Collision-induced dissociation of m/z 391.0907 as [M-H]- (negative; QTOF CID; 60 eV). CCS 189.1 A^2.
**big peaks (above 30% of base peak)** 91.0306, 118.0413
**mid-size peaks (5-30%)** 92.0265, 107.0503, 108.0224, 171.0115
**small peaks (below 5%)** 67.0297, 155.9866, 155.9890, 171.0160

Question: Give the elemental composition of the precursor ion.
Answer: C17H19N4O3S2-
Question: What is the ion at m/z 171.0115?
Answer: C7H7O3S-
Question: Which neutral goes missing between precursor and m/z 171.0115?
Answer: C10H12N4S
Question: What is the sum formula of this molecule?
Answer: C17H20N4O3S2
Question: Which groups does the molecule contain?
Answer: methoxy; sulfonamide; thioether; benzene ring; pyridine
Question: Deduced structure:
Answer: COc1ccc(S(=O)(=O)NC(CCSC)c2nnc3ccccn23)cc1
